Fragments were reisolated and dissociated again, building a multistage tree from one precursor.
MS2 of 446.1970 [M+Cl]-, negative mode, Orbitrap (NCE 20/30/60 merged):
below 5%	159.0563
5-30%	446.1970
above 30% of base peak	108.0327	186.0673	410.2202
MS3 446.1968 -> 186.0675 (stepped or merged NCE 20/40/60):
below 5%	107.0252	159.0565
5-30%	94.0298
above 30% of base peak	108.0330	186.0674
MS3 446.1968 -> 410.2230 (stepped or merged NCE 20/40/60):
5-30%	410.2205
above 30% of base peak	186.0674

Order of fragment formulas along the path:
C22H29ClN5O3- -(C12H21ClN2O2)-> C10H8N3O-
C22H29ClN5O3- -(ClH)-> C22H28N5O3-
Question: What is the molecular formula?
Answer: C22H29N5O3
Question: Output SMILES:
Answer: CCC(CC)C(=O)N1CCC(NC(=O)Nc2ccc(Oc3cccnc3)nc2)CC1
